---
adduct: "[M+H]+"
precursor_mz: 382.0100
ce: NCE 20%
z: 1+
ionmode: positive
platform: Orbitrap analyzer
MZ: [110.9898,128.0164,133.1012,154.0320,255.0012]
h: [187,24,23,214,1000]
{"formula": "C16H16BrNO3S", "precursor_ion": "C16H17BrNO3S+", "smiles": "CC(NC(=O)c1cccs1)c1cc2c(cc1Br)OCCCO2"}
